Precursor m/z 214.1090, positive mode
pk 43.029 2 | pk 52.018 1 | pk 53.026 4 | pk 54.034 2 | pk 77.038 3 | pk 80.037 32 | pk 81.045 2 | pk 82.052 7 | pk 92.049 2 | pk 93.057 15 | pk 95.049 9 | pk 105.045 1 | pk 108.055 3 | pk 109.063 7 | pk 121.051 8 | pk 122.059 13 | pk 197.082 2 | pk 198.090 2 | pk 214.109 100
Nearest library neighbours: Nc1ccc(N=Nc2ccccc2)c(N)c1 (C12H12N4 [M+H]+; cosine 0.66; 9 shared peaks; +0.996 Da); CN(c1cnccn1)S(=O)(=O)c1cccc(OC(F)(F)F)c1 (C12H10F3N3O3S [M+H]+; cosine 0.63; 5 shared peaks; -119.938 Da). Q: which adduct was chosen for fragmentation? [M+H]+. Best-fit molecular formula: C11H11N5. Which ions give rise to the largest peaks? 122.059 C5H6N4+; 121.051 C5H5N4+; 109.063 C5H7N3+; 77.038 C6H5+. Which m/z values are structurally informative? 77.038 = phenyl. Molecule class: Aminopyridines and derivatives. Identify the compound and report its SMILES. Nc1ccc(N=Nc2ccccc2)c(N)n1. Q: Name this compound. phenazopyridine. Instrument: Orbitrap ID-X. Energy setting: NCE 15/20/45/60 merged.
